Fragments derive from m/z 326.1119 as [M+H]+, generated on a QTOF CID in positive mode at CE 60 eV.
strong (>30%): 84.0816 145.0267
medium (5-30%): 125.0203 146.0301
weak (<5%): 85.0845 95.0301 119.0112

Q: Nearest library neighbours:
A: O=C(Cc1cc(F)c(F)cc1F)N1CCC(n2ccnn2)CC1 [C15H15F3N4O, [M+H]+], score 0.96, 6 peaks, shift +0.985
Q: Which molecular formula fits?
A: C15H14F3N3O2
Q: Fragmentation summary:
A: 145.0267 C7H4F3+, 125.0203 C7H3F2+, 84.0816 C5H10N+
Q: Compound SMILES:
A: Fc1cc(CC(=O)N2CCCCC2c2ncon2)c(F)cc1F
